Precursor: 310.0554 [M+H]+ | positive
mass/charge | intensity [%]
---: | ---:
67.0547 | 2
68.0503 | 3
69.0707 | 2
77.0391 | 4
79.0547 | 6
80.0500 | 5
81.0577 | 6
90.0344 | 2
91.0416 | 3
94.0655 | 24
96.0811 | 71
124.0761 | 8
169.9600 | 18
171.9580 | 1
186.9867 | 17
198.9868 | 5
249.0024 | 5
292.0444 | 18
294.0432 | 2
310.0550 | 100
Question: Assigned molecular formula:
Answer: C13H16BrN3O
Question: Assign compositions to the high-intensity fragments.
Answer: 292.0444 C13H15BrN3+, 186.9867 C6H8BrN2+, 169.9600 C6H5BrN+, 124.0761 C7H10NO+, 96.0811 C6H10N+, 94.0655 C6H8N+, 81.0577 C5H7N+, 79.0547 C6H7+
Question: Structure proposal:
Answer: C1CC2CNCC12C(=O)NCc1ncccc1Br
Question: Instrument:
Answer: Bruker timsTOF Pro 2
Question: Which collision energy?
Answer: 20/40/60 eV combined
Question: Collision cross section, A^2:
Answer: 168.2
